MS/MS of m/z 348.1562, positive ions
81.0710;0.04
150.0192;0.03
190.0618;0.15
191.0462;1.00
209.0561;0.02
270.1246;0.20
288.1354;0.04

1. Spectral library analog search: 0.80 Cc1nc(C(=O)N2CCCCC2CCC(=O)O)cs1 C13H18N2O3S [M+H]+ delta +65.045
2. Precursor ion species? [M+H]+
3. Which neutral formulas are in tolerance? C10H18F5N7O (-1.1 ppm), C17H21N3O5 (+2.3 ppm), C18H22FN3OS (+6.2 ppm); 60 CHNOPSFCl formulas within 10 ppm
4. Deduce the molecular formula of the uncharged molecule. C17H21N3O5
5. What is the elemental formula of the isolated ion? C17H22N3O5+
6. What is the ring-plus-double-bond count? 9
7. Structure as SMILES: COC(=O)C1(NC(=O)c2c(C)oc3ncn(C)c(=O)c23)CCCCC1
8. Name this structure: methyl 1-{3,6-dimethyl-4-oxo-3H,4H-furo[2,3-d]pyrimidine-5-amido}cyclohexane-1-carboxylate
9. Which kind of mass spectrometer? Bruker timsTOF Pro 2
10. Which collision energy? 40 eV
11. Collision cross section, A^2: 178.2
